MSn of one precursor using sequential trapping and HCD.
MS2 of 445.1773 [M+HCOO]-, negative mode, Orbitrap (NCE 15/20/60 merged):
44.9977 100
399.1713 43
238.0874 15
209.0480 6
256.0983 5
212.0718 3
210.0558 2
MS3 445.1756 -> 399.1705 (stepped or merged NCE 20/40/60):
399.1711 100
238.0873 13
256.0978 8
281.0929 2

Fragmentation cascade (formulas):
C26H25N2O5- -(CH2O2)-> C25H23N2O3-
formula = C25H24N2O3
name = 10-ETHYL-11-OXO-N-(2-PHENYLPROPYL)-10,11-DIHYDRODIBENZO[B,F][1,4]OXAZEPINE-8-CARBOXAMIDE
smiles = CCN1C(=O)c2ccccc2Oc2ccc(C(=O)NCC(C)c3ccccc3)cc21
